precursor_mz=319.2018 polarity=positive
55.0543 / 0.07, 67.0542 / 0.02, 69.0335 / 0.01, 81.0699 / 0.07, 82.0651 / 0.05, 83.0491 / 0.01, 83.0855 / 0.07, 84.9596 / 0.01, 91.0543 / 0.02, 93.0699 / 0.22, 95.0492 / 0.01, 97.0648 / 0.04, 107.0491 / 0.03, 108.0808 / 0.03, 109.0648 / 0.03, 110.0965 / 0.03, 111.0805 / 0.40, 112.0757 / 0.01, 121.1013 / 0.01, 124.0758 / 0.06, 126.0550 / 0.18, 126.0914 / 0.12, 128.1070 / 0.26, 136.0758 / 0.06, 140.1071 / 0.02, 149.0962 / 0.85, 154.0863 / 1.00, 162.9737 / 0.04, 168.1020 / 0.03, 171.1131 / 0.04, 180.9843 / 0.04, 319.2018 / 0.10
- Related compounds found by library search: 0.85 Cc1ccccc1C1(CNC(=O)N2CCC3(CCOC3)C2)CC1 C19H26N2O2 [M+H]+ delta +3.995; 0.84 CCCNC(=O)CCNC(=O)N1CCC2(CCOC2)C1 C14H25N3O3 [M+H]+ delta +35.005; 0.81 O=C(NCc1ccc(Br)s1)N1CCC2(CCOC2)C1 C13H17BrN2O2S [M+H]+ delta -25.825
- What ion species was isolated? [M+H]+
- Which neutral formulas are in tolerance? C18H26N2O3 (+0.6 ppm), C8H24F2N8O3 (+1.8 ppm), C16H31O4P (-4.6 ppm), C13H26F4N2O2 (+4.7 ppm); 9 CHNOPSFCl formulas within 5 ppm
- Predicted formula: C18H26N2O3
- Note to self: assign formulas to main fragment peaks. 154.0863 C8H12NO2+, 149.0962 C10H13O+, 111.0805 C7H11O+
- Anyone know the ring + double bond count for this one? 7
- Assigned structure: Cc1cc(CCNC(=O)N2CCC3(CCOC3)C2)cc(C)c1O
- Which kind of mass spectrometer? Orbitrap ID-X
- Energy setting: NCE 30%
